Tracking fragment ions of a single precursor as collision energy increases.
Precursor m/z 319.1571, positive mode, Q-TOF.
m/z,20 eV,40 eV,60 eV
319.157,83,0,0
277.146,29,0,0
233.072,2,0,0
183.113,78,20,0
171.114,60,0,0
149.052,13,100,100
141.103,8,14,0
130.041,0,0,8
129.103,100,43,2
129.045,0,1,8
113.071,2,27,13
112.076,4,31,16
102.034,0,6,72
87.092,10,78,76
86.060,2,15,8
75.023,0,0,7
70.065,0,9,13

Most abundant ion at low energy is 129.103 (C6H13N2O+); at high energy it is 149.052 (C8H6FN2+).
- Determine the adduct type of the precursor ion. [M+H]+
- Fragment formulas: 277.146 C14H18FN4O+; 183.113 C9H15N2O2+; 171.114 C8H15N2O2+; 149.052 C8H6FN2+; 141.103 C7H13N2O+; 129.103 C6H13N2O+; 113.071 C5H9N2O+; 112.076 C6H10NO+
- Neutral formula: C16H19FN4O2
- Deduced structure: Fc1cc(C#N)ccc1NCCC(=O)N1CCN(C(C)=O)CC1
